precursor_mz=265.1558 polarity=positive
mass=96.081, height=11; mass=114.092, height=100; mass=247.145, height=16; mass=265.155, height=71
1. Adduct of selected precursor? [M+H]+
2. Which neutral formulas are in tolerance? C12H25O4P (-2.0 ppm), C13H25ClO3 (-2.6 ppm), C14H20N2O3 (+4.3 ppm), C11H24N2O3S (-8.5 ppm), C9H18F2N6O (-9.4 ppm); 12 CHNOPSFCl formulas within 10 ppm
3. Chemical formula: C14H20N2O3
4. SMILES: COc1cccc(NC(=O)CN2CCCC(O)C2)c1
5. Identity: 2-(3-hydroxypiperidin-1-yl)-N-(3-methoxyphenyl)acetamide
6. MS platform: Bruker timsTOF Pro 2
7. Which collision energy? 20 eV
8. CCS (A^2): 166.0
